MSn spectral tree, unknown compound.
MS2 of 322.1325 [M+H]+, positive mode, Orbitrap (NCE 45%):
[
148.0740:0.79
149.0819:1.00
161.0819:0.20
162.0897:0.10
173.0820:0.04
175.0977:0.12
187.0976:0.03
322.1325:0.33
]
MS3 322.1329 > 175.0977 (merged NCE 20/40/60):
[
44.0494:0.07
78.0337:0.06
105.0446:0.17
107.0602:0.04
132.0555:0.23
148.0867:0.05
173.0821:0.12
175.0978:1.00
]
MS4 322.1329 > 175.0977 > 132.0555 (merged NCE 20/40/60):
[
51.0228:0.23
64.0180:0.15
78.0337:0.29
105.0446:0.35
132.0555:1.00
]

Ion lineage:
C14H20N5O2S+ -(C5H9NO2S)-> C9H11N4+ -(C2H5N)-> C7H6N3+
- From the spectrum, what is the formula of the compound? C14H19N5O2S
- Canonical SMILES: Cn1ccc2c(N3CCN(S(=O)(=O)C4CC4)CC3)ncnc21
